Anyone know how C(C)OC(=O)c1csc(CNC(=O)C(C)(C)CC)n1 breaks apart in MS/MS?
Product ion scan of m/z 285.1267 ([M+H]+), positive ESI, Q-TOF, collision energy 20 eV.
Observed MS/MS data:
strong (>30%): 285.127 [C13H21N2O3S+] 187.054 [C7H11N2O2S+] 170.027 [C7H8NO2S+] 71.086 [C5H11+]
medium (5-30%): 267.116 [C13H19N2O2S+] 239.085 [C11H15N2O2S+] 189.050 141.012 [C5H5N2OS+]
weak (<5%): 172.023
